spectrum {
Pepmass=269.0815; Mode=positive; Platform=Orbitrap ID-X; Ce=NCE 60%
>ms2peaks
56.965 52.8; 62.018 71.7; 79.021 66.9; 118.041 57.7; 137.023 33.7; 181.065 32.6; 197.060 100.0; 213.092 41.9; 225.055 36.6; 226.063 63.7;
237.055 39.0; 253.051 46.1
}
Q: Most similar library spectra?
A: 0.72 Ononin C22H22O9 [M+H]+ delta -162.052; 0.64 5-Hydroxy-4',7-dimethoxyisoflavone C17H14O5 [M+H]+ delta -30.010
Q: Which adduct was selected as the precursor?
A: [M+H-H2O]+
Q: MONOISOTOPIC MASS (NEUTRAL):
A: 286.0841
Q: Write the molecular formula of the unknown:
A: C16H14O5
Q: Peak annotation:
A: 253.051 C15H9O4+, 226.063 C14H10O3+, 213.092 C14H13O2+, 197.060 C13H9O2+, 118.041 C8H6O+
Q: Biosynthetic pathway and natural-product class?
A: Shikimates and Phenylpropanoids; Flavonoids
Q: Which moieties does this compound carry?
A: ketone, phenol, methoxy, benzene ring
Q: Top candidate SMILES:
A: COc1ccc(C2CC(=O)c3c(O)cc(O)cc3O2)cc1
Q: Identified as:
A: Isosakuranetin
Q: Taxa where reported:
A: Chromolaena odorata, Artemisia campestris, Populus tremuloides, among others
